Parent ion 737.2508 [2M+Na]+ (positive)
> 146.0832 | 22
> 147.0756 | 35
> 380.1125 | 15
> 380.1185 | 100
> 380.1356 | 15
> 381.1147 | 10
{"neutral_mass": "357.1300", "formula": "C16H18F3N3O3", "smiles": "CC(C)c1cc(NC(=O)COc2ccccc2OCC(F)(F)F)[nH]n1", "instrument": "Bruker timsTOF Pro 2", "collision_energy": "60 eV"}
